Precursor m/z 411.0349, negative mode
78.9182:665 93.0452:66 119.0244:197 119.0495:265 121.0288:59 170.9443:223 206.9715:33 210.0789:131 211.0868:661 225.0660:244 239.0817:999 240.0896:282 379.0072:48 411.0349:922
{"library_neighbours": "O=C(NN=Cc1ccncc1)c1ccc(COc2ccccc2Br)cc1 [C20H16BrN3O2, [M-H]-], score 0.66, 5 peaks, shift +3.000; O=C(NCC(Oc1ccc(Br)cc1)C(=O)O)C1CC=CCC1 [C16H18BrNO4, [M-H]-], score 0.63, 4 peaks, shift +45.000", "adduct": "[M-H]-", "formula": "C20H17BrN2O3", "fragments": "240.0896 C14H12N2O2-, 239.0817 C14H11N2O2-, 211.0868 C13H11N2O-, 119.0495 C8H7O-, 78.9182 Br-", "smiles": "COc1ccc(C(=O)Nc2cccnc2)cc1COc1ccccc1Br", "name": "3-[(2-bromophenoxy)methyl]-4-methoxy-N-(3-pyridinyl)benzamide", "instrument": "Orbitrap ID-X", "collision_energy": "NCE 20/30/60 merged"}
